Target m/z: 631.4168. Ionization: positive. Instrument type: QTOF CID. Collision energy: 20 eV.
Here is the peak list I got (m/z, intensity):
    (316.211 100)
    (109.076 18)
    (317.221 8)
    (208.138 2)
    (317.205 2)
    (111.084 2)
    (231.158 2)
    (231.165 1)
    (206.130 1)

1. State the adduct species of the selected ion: [2M+H]+
2. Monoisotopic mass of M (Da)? 315.2059
3. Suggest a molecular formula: C17H25N5O
4. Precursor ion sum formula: C34H51N10O2+
5. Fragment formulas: 316.211 C17H26N5O+; 109.076 C6H9N2+
6. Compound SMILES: Cc1c(CNC2CCOC2c2cnn(CC3CC3)c2)cnn1C
